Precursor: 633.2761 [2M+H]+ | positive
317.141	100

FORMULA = C16H17FN4O2
PRECURSOR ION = C32H35F2N8O4+
INSTRUMENT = Bruker timsTOF Pro 2
COLLISION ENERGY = 20 eV
CCS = 233.9
